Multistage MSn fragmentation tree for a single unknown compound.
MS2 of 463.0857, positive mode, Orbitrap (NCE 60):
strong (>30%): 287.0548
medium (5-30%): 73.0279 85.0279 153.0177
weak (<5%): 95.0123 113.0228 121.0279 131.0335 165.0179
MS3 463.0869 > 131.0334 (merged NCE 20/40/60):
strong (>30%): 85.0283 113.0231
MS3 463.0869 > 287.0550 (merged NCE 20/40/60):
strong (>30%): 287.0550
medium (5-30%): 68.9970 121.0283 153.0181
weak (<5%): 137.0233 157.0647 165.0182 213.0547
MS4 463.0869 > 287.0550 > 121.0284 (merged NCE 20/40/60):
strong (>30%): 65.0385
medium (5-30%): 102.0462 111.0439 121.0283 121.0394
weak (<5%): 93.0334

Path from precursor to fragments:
C21H19O12+ -(C16H12O8)-> C5H7O4+
C21H19O12+ -(C6H8O6)-> C15H11O6+
Which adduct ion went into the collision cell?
[M+H]+
Which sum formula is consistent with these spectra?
C21H18O12
Assigned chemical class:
Phenylpropanoids and polyketides > Flavonoids
Proposed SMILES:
O=C(O)C1OC(Oc2c(-c3ccc(O)cc3)oc3cc(O)cc(O)c3c2=O)C(O)C(O)C1O
What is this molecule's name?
Kaempferol 3-O-glucuronide
